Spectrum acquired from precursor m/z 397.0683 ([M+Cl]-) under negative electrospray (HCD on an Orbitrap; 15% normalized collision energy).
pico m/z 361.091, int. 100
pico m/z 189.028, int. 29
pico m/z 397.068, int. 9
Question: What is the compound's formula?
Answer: C17H13F3N4O2
Question: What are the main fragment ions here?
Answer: 361.091 C17H12F3N4O2-, 189.028 C7H4F3N2O-
Question: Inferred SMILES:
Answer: O=C(NCCc1nnc(-c2ccccc2)o1)c1ccnc(C(F)(F)F)c1
